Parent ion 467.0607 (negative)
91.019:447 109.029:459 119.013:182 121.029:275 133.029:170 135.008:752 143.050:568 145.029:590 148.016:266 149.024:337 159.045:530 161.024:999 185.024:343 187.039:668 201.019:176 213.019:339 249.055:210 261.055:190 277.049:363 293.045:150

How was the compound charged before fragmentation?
[M-H]-
Top-ranked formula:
C23H16O11
What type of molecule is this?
1-benzopyrans
Structure, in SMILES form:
O=C(O)c1cc(=O)c2c(OCC(O)COc3cccc4oc(C(=O)O)cc(=O)c34)cccc2o1
What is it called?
cromolyn
Which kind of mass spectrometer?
Orbitrap ID-X
Which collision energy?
NCE 60%
